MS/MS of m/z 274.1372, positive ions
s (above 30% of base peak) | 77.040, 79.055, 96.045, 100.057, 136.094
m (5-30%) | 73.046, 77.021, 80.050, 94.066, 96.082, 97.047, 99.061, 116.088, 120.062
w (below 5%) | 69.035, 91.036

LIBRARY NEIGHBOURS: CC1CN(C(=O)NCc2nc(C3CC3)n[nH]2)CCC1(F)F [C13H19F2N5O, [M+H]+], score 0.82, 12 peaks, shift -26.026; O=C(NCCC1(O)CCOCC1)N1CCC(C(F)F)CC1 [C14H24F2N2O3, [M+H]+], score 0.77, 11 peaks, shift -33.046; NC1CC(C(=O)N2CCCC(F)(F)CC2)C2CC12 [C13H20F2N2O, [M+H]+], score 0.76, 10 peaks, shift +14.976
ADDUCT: [M+H]+
NEUTRAL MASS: 273.1289
CANDIDATE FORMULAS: C14H21ClFNO (+1.3 ppm), C12H17F2N3O2 (+3.8 ppm), C7H15F4N7 (-9.5 ppm); 15 CHNOPSFCl formulas within 10 ppm
FORMULA: C12H17F2N3O2
SMILES: Cc1ocnc1CNC(=O)N1CCC(C(F)F)CC1
INSTRUMENT: Bruker timsTOF Pro 2
COLLISION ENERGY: 60 eV
